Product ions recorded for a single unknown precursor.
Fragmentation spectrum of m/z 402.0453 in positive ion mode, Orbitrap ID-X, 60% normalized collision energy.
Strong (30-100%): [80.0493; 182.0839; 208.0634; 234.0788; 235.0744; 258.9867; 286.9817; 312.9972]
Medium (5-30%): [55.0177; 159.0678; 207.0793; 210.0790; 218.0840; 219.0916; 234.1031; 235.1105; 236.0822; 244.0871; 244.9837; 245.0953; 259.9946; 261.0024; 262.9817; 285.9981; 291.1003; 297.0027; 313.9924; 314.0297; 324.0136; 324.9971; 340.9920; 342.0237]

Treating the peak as [M+H]+ leaves a neutral of 402.0453 - 1.0073 = 401.0380 Da.
Elemental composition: C18H16BrN3O3, +1.3 ppm, RDBE 12.
Which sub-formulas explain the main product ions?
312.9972 C15H10BrN2O+, loss of C3H7NO2
297.0027 C15H10BrN2+, loss of C3H7NO3
286.9817 C13H8BrN2O+, loss of C5H9NO2
259.9946 C12H9BrN2+, loss of C6H8NO3
258.9867 C12H8BrN2+, loss of C6H9NO3
234.0788 C15H10N2O+, loss of C3H7BrNO2
208.0634 C13H8N2O+, loss of C5H9BrNO2
182.0839 C12H10N2+, loss of C6H7BrNO3
80.0493 C5H6N+, loss of C13H11BrN2O3
Substructures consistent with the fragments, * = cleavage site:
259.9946 *N=C(c1ccccn1)c1cc(Br)ccc1*
258.9867 *N=C(c1ccccn1)c1cc(Br)ccc1*
80.0493 *c1ccccn1
We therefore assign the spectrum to COC(=O)CCC1N=C(c2ccccn2)c2cc(Br)ccc2NC1=O, a compound of formula C18H16BrN3O3.
